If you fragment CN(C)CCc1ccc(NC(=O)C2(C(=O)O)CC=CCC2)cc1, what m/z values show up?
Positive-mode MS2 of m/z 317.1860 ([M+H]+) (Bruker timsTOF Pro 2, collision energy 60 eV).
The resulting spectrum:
**S (> 30 %)** 77.0397 [C6H5+] / 79.0555 [C6H7+] / 91.0553 [C7H7+] / 103.0550 [C8H7+] / 105.0708 [C8H9+] / 120.0817 [C8H10N+] / 128.0503 [C9H6N+]
**M (5–30 %)** 117.0654 / 118.0673 [C8H8N+] / 128.0632 / 129.0706 [C10H9+] / 146.0611 [C9H8NO+]
